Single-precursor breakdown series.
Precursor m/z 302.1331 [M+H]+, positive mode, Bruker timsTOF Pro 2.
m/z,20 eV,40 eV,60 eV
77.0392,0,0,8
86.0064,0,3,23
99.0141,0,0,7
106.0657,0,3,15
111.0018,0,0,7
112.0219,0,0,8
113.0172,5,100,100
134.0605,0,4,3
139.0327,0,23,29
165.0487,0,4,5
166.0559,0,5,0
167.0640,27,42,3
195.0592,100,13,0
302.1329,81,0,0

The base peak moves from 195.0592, C9H11N2OS+, at the lowest energy to 113.0172, C4H5N2S+, at the highest.
- Major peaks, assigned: 195.0592 C9H11N2OS+, 167.0640 C8H11N2S+, 139.0327 C6H7N2S+, 113.0172 C4H5N2S+, 106.0657 C7H8N+, 86.0064 C3H4NS+
- Deduce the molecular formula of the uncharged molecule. C16H19N3OS
- SMILES: c1cccc(N(C)C(=O)C2CCN(c3nccs3)CC2)c1
